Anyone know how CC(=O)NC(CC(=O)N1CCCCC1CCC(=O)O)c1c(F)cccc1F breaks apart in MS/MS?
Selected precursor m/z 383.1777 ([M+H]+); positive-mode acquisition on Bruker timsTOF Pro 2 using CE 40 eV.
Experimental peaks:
tall [>30%] | 140.1079 [C8H14NO+],142.0472 [C7H6F2N+],167.0314 [C9H5F2O+]
medium [5-30%] | 139.0366 [C8H5F2+],158.1186 [C8H16NO2+],184.0578 [C9H8F2NO+]
short [<5%] | 138.0922,166.0872
